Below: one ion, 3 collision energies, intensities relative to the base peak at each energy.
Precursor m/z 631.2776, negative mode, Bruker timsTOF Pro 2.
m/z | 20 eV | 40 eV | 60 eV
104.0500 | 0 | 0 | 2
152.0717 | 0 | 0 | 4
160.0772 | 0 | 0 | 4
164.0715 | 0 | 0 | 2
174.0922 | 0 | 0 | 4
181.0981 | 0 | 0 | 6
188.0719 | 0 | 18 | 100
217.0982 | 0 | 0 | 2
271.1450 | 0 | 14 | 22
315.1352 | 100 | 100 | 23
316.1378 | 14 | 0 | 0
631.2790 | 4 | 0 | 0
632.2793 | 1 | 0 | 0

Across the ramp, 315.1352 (C17H19N2O4-) is the base peak at the low end and 188.0719 (C11H10NO2-) at the high end.
Adduct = [2M-H]-
Formula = C17H20N2O4
Smiles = O=C(O)c1cccc(CNC(=O)C2CC(=O)N(CC3CC3)C2)c1
